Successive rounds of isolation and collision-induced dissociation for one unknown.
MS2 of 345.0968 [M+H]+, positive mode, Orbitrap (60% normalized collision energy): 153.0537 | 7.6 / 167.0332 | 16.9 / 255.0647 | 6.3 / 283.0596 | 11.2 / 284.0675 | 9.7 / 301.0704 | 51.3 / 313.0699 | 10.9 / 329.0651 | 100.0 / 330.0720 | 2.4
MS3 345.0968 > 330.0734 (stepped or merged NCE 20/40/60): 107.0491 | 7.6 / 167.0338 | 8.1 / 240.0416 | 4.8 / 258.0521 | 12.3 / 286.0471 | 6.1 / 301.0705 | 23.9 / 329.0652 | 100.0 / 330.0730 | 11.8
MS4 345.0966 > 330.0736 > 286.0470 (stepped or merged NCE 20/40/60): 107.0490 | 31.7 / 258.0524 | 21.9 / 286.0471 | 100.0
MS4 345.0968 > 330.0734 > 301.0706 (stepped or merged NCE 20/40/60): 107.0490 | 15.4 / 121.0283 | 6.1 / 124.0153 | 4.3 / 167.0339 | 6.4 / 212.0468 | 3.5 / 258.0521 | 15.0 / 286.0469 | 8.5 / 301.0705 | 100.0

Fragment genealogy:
C18H17O7+ -(CH3)-> C17H14O7+ -(C2H4O)-> C15H10O6+
C18H17O7+ -(CH3)-> C17H14O7+ -(CHO)-> C16H13O6+
1. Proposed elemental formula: C18H16O7
2. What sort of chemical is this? Phenylpropanoids and polyketides / Flavonoids
3. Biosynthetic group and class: Shikimates and Phenylpropanoids; Flavonoids
4. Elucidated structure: COc1cc(O)c2c(=O)c(O)c(-c3ccc(OC)c(OC)c3)oc2c1
5. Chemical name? Quercetin 3',4',7-trimethyl ether
6. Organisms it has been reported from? Dasiphora fruticosa
